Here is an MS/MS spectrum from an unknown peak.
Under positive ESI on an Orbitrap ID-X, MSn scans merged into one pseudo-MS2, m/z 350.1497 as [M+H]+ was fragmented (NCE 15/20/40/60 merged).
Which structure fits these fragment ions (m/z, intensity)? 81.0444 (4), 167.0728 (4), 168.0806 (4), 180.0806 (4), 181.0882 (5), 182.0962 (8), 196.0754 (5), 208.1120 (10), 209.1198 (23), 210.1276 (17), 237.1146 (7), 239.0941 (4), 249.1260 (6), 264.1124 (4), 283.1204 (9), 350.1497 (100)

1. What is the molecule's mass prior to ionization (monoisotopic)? 349.1426
2. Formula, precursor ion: C20H20N3O3+
3. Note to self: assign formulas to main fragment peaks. 283.1204 C17H17NO3+; 237.1146 C16H15NO+; 210.1276 C15H16N+; 209.1198 C15H15N+; 208.1120 C15H14N+; 196.0754 C13H10NO+; 182.0962 C13H12N+; 181.0882 C13H11N+
4. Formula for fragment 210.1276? C15H16N+
5. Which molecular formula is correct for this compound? C20H19N3O3
6. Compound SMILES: O=C(O)C1CCOC1c1cncc(-c2cccc(Cn3cccn3)c2)c1
